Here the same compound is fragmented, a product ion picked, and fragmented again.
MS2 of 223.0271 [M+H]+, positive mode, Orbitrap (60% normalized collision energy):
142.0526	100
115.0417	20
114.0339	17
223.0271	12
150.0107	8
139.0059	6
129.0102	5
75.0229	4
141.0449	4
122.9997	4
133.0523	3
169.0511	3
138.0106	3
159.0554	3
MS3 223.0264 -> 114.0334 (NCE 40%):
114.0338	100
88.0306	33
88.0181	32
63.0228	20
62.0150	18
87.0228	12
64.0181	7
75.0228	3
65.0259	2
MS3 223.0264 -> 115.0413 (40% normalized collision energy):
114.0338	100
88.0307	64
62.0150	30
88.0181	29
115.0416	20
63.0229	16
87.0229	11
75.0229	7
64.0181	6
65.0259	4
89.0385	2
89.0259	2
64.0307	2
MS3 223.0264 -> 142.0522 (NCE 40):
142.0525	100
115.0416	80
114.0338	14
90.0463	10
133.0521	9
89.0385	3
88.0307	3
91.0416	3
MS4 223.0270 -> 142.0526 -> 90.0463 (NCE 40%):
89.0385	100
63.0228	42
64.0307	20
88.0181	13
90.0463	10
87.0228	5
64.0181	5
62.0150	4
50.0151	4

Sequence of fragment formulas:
C10H8ClN2O2+ -(CH2ClO2)-> C9H6N2+ -(C2N2)-> C7H6+
1. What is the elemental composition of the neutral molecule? C10H7ClN2O2
2. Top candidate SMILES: O=C(O)c1ccn(-c2ccccc2Cl)n1
